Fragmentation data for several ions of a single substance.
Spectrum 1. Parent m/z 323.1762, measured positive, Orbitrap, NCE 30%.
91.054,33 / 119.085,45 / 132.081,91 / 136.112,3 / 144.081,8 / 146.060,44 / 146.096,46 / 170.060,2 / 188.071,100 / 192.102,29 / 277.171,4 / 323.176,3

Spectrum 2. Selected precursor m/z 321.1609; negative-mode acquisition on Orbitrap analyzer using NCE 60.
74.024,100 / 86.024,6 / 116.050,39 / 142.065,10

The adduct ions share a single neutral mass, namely 322.1689 from 323.1762 as [M+H]+; 322.1682 from 321.1609 as [M-H]-.
FORMULA: C20H22N2O2
FRAGMENTS: from the [M+H]+ precursor, 188.071 C11H10NO2+, 146.096 C10H12N+, 146.060 C9H8NO+, 132.081 C9H10N+, 119.085 C9H11+
SMILES: CC(CNC(Cc1c[nH]c2ccccc12)C(=O)O)c1ccccc1
NAME: N-(2-phenylpropyl)tryptophan
